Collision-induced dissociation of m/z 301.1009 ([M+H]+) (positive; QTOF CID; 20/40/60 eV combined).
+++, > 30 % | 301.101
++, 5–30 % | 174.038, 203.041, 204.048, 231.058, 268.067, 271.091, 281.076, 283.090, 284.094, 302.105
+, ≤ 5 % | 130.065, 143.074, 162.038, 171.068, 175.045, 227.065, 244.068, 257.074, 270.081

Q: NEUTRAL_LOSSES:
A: H2O (water) to 283.090; CH2O (formaldehyde) to 271.091
Q: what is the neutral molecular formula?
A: C16H16N2O2S
Q: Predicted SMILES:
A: c1(-c2csc(C3CCCO3)n2)ccc2c(c1)CCC(=O)N2
